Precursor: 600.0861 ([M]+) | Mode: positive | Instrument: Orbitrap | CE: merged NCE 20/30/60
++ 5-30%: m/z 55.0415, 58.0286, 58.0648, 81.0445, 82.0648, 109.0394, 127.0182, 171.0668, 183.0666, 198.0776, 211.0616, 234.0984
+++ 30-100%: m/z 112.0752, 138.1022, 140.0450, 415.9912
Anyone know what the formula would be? C24H24BrClN9O3+. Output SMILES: c1(Nc2ccc(Cl)c(Br)c2)ncnc2cnc(NC(=O)C=CC[N+](C)(C)Cc3c([N+](=O)[O-])ncn3C)cc12. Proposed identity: Tarloxotinib.
